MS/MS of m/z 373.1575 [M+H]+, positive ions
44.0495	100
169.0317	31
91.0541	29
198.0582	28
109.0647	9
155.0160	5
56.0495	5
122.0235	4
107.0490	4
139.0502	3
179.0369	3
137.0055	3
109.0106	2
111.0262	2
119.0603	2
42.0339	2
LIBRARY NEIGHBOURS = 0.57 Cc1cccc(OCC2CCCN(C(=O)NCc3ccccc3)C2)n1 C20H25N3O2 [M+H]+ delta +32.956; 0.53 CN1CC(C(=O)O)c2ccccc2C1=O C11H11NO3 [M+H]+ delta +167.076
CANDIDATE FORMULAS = C17H28ClF3OS (+0.2 ppm), C18H26F2N2S2 (-0.9 ppm), C20H24N2O3S (-1.5 ppm), C13H30ClN4O2PS (-3.6 ppm), C14H29ClN2O5S (+4.4 ppm); 47 CHNOPSFCl formulas within 5 ppm
FORMULA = C20H24N2O3S
DIAGNOSTIC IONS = 91.0541 = benzyl/tropylium
SMILES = CC(CCc1ccccc1)NC(=O)N1CCS(=O)(=O)c2ccccc2C1
INSTRUMENT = Orbitrap ID-X
COLLISION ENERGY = NCE 60%
